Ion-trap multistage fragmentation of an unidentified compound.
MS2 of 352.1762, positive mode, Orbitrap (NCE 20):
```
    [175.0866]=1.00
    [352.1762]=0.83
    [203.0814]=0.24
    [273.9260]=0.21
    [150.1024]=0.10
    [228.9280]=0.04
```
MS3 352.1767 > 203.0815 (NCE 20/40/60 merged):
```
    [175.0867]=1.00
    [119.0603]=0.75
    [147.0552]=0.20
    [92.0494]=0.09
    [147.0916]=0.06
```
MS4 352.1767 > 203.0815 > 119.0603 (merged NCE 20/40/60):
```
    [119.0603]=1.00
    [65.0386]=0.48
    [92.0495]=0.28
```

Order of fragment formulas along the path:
C19H22N5O2+ -(C8H11N3)-> C11H11N2O2+ -(C4H4O2)-> C7H7N2+
Q: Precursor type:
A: [M+H]+
Q: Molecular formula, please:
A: C19H21N5O2
Q: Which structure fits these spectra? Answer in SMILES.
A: CCn1c(=O)n(CC(=O)Nc2cnc(CC3CC3)nc2)c2ccccc21
